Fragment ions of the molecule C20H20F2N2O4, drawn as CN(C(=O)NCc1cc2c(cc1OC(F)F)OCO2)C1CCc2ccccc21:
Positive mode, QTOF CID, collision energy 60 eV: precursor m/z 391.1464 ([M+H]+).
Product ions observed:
mz: [77.039,91.055,93.034,97.045,115.054,117.070,121.029,123.044,151.039,153.035,201.036]
intensity: [3,15,2,4,35,100,4,2,54,13,7]
label: ["C6H5+","C7H7+","C6H5O+",null,"C9H7+","C9H9+","C7H5O2+","C7H7O2+","C8H7O3+","C8H6FO2+","C9H7F2O3+"]
